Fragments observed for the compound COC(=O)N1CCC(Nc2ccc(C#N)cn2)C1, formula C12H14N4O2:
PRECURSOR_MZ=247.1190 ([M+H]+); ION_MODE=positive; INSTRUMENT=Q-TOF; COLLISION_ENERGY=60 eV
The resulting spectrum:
strong (>30%): 103.0295 144.0561
medium (5-30%): 76.0184 120.0562 132.0559 156.0564 157.0634 158.0717
